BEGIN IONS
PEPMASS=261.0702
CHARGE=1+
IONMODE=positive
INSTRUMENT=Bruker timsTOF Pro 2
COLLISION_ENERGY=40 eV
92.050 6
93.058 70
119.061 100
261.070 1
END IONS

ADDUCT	[M+H]+
FORMULA	C13H12N2O2S
FRAGMENTS	119.061 C7H7N2+; 93.058 C6H7N+; 92.050 C6H6N+
GROUPS	sulfonamide, benzene ring, pyridine
SMILES	O=S(=O)(c1ccccc1)N1CCc2cnccc21
NAME	1-(benzenesulfonyl)-1H,2H,3H-pyrrolo[3,2-c]pyridine
